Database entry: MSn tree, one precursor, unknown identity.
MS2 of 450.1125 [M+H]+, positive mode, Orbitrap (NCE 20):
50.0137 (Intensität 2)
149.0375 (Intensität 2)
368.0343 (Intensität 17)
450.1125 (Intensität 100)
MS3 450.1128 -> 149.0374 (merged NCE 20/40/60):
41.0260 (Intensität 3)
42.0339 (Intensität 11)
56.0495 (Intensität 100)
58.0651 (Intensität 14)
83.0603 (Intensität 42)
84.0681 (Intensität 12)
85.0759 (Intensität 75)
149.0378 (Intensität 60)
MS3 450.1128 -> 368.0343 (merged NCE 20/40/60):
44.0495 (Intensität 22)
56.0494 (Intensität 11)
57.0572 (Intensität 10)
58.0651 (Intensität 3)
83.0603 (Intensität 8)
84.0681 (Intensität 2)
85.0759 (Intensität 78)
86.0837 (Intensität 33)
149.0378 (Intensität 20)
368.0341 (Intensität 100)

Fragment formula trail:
C18H23F3N3O3S2+ -(C14H14F3NOS)-> C4H9N2O2S+
C18H23F3N3O3S2+ -(C6H10)-> C12H13F3N3O3S2+
1. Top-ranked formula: C18H22F3N3O3S2
2. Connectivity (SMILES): O=S(=O)(c1cc(-c2cc(C(F)(F)F)on2)cs1)N1CCN(C2CCCCC2)CC1
3. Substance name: 1-CYCLOHEXYL-4-({4-[5-(TRIFLUOROMETHYL)-1,2-OXAZOL-3-YL]THIOPHEN-2-YL}SULFONYL)PIPERAZINE
